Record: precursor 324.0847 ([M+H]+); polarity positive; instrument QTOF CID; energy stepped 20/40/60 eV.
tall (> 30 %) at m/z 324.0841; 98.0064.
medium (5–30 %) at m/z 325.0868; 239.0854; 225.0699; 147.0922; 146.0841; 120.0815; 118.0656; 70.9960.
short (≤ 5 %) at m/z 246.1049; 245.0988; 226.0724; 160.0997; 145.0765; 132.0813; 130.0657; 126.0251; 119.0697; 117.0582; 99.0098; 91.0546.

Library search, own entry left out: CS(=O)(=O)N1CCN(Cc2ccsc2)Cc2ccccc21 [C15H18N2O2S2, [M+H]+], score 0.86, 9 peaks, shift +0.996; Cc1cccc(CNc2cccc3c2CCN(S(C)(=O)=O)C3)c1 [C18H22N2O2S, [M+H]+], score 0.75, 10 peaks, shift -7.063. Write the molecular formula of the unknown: C14H17N3O2S2. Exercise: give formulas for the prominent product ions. 239.0854 C11H15N2O2S+, 225.0699 C10H13N2O2S+, 147.0922 C9H11N2+, 146.0841 C9H10N2+, 132.0813 C9H10N+, 120.0815 C8H10N+, 118.0656 C8H8N+, 98.0064 C4H4NS+. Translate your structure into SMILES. C1c2ccccc2N(S(C)(=O)=O)CCN1Cc1cncs1.
